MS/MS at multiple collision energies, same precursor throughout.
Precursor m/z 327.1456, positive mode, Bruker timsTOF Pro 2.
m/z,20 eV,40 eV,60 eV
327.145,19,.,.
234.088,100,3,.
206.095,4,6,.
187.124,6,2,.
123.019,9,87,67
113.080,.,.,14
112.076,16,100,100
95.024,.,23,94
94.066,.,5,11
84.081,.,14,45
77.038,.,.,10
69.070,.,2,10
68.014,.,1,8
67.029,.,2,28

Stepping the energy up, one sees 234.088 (C11H12N3O3+) lose its lead to 112.076 (C6H10NO+).
ADDUCT: [M+H]+
FRAGMENTS: 234.088 C11H12N3O3+; 123.019 C5H3N2O2+; 112.076 C6H10NO+; 95.024 C4H3N2O+; 94.066 C6H8N+; 84.081 C5H10N+; 69.070 C5H9+; 67.029 C3H3N2+
FORMULA: C17H18N4O3
SMILES: O=C(Nc1ccccc1)C1CCCN(C(=O)c2ccc(=O)[nH]n2)C1
NAME: 1-(6-oxo-1,6-dihydropyridazine-3-carbonyl)-N-phenylpiperidine-3-carboxamide
